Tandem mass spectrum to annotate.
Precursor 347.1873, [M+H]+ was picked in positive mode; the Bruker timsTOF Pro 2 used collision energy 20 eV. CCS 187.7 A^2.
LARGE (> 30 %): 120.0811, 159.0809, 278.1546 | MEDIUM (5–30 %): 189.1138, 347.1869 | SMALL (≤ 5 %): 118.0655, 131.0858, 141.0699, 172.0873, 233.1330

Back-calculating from [M+H]+, 347.1873 - 1.0073 yields a neutral mass of 346.1800 Da.
Within 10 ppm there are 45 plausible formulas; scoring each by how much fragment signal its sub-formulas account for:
C18H23FN4O2 -1.4 ppm, 99%
C21H22N4O +1.9 ppm, 100%
C11H20F2N10O +3.1 ppm, 99%
Preferred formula C21H22N4O -- +1.9 ppm, RDBE 13, strongest fragment support.
Can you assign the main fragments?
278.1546 C19H20NO+, loss of C2H3N3
189.1138 C10H13N4+, loss of C11H10O
159.0809 C11H11O+, loss of C10H12N4
131.0858 C10H11+, loss of C11H12N4O
120.0811 C8H10N+, loss of C13H13N3O
Fragment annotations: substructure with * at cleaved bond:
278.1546 *Cc1ccccc1CNC(=O)C1CC1c1ccccc1C
189.1138 *NCc1ccccc1Cn1cncn1
159.0809 *C(=O)C1CC1c1ccccc1C
131.0858 *C1CC1c1ccccc1C
Everything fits Cc1ccccc1C1CC1C(=O)NCc1ccccc1Cn1cncn1, a C21H22N4O molecule.
Record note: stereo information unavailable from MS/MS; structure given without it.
